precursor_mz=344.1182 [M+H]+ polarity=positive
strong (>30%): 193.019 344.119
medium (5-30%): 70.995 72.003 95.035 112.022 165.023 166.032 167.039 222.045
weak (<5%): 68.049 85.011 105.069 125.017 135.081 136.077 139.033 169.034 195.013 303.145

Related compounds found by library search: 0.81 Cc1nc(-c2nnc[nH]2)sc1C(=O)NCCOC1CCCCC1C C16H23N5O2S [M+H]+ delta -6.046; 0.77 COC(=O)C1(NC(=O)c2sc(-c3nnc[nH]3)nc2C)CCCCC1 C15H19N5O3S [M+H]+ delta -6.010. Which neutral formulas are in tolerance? C17H23Cl2NO2 (+1.0 ppm), C16H17N5O2S (+1.8 ppm), C18H18ClN3O2 (+6.3 ppm), C9H19F5N3O3P (+7.3 ppm), C21H17N3S (-9.9 ppm); 71 CHNOPSFCl formulas within 10 ppm. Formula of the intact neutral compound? C16H17N5O2S. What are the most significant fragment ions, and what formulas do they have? 222.045 C8H8N5OS+, 193.019 C7H5N4OS+, 167.039 C6H7N4S+, 165.023 C6H5N4S+, 135.081 C9H11O+. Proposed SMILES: COc1ccccc1CCNC(=O)c1sc(-c2nnc[nH]2)nc1C. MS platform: Bruker timsTOF Pro 2. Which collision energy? stepped 20/40/60 eV. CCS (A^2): 181.6.
